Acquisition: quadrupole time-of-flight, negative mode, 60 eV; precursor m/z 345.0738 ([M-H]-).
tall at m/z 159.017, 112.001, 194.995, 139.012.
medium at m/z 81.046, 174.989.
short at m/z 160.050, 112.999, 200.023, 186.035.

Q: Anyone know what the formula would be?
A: C14H14ClF3N4O
Q: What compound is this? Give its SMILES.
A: Cn1nccc1C1OCCC1Nc1ncc(C(F)(F)F)cc1Cl
Q: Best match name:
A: 3-chloro-N-[(2S,3S)-2-(1-methyl-1H-pyrazol-5-yl)oxolan-3-yl]-5-(trifluoromethyl)pyridin-2-amine
